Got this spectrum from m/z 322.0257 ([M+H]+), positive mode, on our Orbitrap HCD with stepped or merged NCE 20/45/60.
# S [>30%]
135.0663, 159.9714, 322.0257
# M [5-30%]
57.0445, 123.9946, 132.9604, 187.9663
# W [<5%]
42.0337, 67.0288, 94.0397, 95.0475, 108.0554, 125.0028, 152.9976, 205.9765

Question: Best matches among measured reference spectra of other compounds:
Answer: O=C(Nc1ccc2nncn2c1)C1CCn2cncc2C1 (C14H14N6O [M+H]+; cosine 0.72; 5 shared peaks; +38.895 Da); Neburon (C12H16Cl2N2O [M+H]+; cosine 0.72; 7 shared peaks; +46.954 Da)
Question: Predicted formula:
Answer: C13H9Cl2N5O
Question: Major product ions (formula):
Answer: 187.9663 C7H4Cl2NO+, 159.9714 C6H4Cl2N+, 135.0663 C6H7N4+
Question: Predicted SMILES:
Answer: Cc1nnc2ccc(C(=O)Nc3cccc(Cl)c3Cl)nn12
